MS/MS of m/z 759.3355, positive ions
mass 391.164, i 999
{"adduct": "[2M+Na]+", "neutral_mass": "368.1736", "formula": "C21H24N2O4", "fragments": "391.164 C21H24N2NaO4+", "instrument": "Bruker timsTOF Pro 2", "collision_energy": "20/40/60 eV combined", "ccs": "275.1"}
